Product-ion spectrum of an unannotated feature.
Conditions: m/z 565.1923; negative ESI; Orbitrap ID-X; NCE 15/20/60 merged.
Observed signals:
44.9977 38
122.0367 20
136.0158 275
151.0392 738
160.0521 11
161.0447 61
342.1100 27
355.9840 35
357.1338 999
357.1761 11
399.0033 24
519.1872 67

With [M+HCOO]- as the ion type, we get M = 565.1923 - 44.9982 = 520.1941.
Within 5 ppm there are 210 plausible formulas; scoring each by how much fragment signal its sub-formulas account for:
C14H33ClN10O7S -0.4 ppm, 98%
C26H31F2N2O5P +0.4 ppm, 98%
C26H32O11 -0.7 ppm, 97%
Equal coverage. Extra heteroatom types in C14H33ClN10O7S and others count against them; C26H32O11 stands (-0.7 ppm, RDBE 11).
Which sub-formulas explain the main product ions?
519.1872 C26H31O11-, loss of formic acid from the adduct (CH2O2)
357.1338 C20H21O6-, loss of C7H12O7
161.0447 C6H9O5-, loss of C21H24O8
151.0392 C8H7O3-, loss of C19H26O10
136.0158 C7H4O3-, loss of C20H29O10
Annotated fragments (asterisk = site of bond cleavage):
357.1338 *Oc1ccc(C2OCC3C(c4ccc(O)c(OC)c4)OCC23)cc1OC
161.0447 *C1OC(CO)C(O)C(O)C1O
151.0392 *OC(*)c1ccc(O)c(OC)c1
Natural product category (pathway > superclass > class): Shikimates and Phenylpropanoids; Lignans
What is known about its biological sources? Cistanche tubulosa, Cistanche phelypaea, among others
Annotated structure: Epipinoresinol-4'-O-|A-D-glucoside (C26H32O11), COc1cc(C2OCC3C(c4ccc(OC5OC(CO)C(O)C(O)C5O)c(OC)c4)OCC23)ccc1O
